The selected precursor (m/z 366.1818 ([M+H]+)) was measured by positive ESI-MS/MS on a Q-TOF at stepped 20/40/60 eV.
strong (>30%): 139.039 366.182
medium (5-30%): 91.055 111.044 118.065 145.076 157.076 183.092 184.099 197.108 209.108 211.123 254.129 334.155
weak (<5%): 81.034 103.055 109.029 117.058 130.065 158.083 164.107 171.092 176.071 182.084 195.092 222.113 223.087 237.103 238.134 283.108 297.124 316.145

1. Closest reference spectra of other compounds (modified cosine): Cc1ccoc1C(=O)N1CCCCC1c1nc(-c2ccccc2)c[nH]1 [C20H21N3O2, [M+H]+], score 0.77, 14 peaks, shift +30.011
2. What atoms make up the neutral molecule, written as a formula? C21H23N3O3
3. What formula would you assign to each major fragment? 334.155 C20H20N3O2+; 139.039 C7H7O3+; 111.044 C6H7O2+
4. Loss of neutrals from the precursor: CH4O (methanol) to 334.155
5. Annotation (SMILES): COCc1ccc(C(=O)N2CCCCC2c2nc(-c3ccccc3)c[nH]2)o1
